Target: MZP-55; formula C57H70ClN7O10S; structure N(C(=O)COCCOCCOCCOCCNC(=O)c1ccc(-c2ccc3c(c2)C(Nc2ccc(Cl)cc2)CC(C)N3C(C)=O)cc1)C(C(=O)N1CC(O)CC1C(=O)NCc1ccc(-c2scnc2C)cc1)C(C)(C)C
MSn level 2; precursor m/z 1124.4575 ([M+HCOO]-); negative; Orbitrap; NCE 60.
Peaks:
over 30%: m/z 87.0030,126.0112 [C6H5ClN-],174.0380,259.0906 [C14H15N2OS-],316.1121
5 to 30%: m/z 66.0344 [C4H4N-],82.0294 [C4H4NO-],147.0272,168.0219,229.0438 [C12H9N2OS-],289.1342,298.1017 [C16H16N3OS-]
